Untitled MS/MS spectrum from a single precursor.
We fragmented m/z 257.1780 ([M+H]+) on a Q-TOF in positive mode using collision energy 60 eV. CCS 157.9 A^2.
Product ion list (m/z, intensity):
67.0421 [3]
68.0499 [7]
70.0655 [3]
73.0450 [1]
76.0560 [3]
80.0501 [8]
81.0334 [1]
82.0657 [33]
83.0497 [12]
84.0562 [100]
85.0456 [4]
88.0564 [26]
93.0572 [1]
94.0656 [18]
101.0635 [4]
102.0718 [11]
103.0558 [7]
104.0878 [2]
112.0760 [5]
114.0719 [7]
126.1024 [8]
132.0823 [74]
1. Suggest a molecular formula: C12H21FN4O
2. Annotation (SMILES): CCCn1c(C)nnc1CN1CC(F)CC1CO
